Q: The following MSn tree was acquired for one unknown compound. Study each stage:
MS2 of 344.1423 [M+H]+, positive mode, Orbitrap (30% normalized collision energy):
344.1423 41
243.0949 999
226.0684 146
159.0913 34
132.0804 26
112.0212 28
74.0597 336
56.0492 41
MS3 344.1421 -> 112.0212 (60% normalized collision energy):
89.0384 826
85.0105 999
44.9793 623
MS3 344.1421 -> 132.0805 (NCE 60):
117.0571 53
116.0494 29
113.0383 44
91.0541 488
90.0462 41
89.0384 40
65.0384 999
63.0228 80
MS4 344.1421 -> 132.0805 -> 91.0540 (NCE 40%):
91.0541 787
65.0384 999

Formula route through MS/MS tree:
C18H22N3O2S+ -(C13H16N2O2)-> C5H6NS+
C18H22N3O2S+ -(C9H12N2O2S)-> C9H10N+ -(C2H3N)-> C7H7+
FORMULA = C18H21N3O2S
SMILES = Cc1ccc(C2=NN(C(=O)CNCCO)C(c3cccs3)C2)cc1
